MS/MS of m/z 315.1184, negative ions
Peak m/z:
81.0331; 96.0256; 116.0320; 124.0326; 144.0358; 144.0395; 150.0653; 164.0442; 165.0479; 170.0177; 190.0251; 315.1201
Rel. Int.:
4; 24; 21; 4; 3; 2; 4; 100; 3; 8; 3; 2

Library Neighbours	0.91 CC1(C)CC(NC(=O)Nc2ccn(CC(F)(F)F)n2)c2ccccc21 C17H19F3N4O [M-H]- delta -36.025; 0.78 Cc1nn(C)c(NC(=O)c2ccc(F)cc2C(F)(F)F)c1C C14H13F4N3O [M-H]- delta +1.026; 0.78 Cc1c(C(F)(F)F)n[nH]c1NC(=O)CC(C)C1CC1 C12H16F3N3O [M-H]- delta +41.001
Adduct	[M-H]-
Neutral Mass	316.1259
Formula	C12H15F3N6O
Precursor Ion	C12H14F3N6O-
Groups	urea, pyrazole, trifluoromethyl
Smiles	n1(CC(F)(F)F)ccc(NC(=O)Nc2c(C)nn(C)c2C)n1
Instrument	Bruker timsTOF Pro 2
Collision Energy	20 eV
Ccs	177.0
